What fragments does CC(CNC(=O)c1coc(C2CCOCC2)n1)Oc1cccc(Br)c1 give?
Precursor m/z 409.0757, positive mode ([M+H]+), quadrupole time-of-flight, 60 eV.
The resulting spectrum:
67.054,18
79.054,25
94.066,80
96.081,39
106.065,48
122.060,57
124.076,36
134.061,39
150.055,83
152.071,65
162.055,23
180.066,100
CCS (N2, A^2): 198.0
